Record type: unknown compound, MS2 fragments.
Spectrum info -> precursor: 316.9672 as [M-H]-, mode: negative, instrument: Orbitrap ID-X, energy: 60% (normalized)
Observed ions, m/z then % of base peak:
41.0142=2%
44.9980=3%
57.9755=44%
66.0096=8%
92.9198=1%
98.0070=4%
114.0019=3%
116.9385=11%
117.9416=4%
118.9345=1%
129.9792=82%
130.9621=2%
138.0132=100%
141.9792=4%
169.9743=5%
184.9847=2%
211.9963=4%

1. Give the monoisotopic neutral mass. 317.9737
2. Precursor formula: C9H9N4OS4-
3. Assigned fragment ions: 169.9743 C6H4NOS2-, 129.9792 C4H4NS2-, 57.9755 CNS-
4. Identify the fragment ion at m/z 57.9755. CNS-
5. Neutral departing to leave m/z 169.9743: C3H5N3S2
6. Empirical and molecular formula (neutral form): C9H10N4OS4
7. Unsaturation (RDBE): 7
8. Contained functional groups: amide, thioether, thiazole
9. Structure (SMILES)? CSc1nnc(NC(=O)CSc2nc(C)cs2)s1
